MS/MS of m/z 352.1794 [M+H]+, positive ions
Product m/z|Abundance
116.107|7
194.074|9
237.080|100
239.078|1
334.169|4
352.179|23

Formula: C18H26ClN3O2
Precursor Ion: C18H27ClN3O2+
Fragments: 334.169 C18H25ClN3O+; 237.080 C12H14ClN2O+; 194.074 C11H13ClN+; 116.107 C6H14NO+
Smiles: CN(CC1(CO)CC1)C(=O)NC1CCCN(c2ccccc2Cl)C1
Instrument: Bruker timsTOF Pro 2
Collision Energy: 20 eV
Ccs: 181.6
